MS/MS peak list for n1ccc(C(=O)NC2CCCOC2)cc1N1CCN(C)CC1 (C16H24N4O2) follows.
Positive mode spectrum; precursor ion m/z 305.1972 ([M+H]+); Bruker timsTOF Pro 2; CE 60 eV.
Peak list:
strong (>30%): 119.0614 [C7H7N2+] 120.0688 [C7H8N2+] 164.0825 [C8H10N3O+]
medium (5-30%): 78.0352 [C5H4N+] 92.0507 [C6H6N+] 121.0404 [C6H5N2O+] 121.0765 [C7H9N2+] 134.0848 [C8H10N2+] 137.0714 [C7H9N2O+] 146.0804 147.0567 [C8H7N2O+] 190.0982 [C10H12N3O+]
